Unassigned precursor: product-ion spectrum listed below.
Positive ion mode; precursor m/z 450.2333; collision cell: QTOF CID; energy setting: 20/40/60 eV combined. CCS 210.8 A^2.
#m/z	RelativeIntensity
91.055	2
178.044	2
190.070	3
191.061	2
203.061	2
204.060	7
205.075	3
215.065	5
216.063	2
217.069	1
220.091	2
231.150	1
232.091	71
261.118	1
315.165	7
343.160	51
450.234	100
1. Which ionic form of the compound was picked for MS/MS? [M+H]+
2. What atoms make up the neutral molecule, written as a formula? C25H31N5OS
3. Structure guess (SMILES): Nc1nc(CN2CCC(C(=O)NCc3ccccc3)CC2)nc2sc3c(c12)CCCCC3
